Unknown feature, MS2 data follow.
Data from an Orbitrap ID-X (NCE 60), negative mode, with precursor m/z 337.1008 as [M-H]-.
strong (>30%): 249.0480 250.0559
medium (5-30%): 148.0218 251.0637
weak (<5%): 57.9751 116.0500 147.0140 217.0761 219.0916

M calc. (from [M-H]-): 337.1008 + 1.0073 = 338.1081 Da
There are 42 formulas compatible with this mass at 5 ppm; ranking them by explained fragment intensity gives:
C12H15FN8OS +2.1 ppm, 100%
C19H18N2O2S -2.4 ppm, 100%
C9H16F2N8O2S -1.3 ppm, 98%
C11H14N8O5 -1.9 ppm, 93%
C13H17F3N2O5 -2.6 ppm, 93%
Tied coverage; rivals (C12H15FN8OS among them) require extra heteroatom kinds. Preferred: C19H18N2O2S, -2.4 ppm, RDBE 12.
Fragment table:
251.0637 C15H11N2S-, loss of C4H6O2
250.0559 C15H10N2S-, loss of C4H7O2
249.0480 C15H9N2S-, loss of C4H8O2
219.0916 C15H11N2-, loss of C4H6O2S
217.0761 C15H9N2-, loss of C4H8O2S
Substructures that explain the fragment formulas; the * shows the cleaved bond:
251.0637 *Sc1nc(-c2ccccc2)c(-c2ccccc2)[nH]1
250.0559 *Sc1nc(-c2ccccc2)c(-c2ccccc2)[nH]1
249.0480 *Sc1nc(-c2ccccc2)c(-c2ccccc2)[nH]1
219.0916 *c1nc(-c2ccccc2)c(-c2ccccc2)[nH]1
It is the C19H18N2O2S compound drawn as c1cccc(-c2[nH]c(SC(CC)C(=O)O)nc2-c2ccccc2)c1.
